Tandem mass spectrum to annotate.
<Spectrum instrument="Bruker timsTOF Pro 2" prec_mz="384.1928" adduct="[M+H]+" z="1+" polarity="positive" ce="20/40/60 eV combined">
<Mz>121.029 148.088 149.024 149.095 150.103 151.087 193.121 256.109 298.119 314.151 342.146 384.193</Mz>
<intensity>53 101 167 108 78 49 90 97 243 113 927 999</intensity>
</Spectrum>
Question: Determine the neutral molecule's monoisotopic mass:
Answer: 383.1845
Question: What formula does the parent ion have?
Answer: C21H26N3O4+
Question: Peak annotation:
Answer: 342.146 C18H20N3O4+; 314.151 C17H20N3O3+; 298.119 C16H16N3O3+; 149.095 C10H13O+; 149.024 C8H5O3+
Question: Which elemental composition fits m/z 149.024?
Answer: C8H5O3+
Question: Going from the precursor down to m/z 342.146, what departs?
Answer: C3H6
Question: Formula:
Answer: C21H25N3O4
Question: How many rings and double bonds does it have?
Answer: 11
Question: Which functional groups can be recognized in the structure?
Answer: amide, methoxy, aniline nitrogen, benzene ring, pyridine, morpholine
Question: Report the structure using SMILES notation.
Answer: C=CCOc1ccc(C(=O)Nc2ccc(N3CCOCC3)nc2C)cc1OC
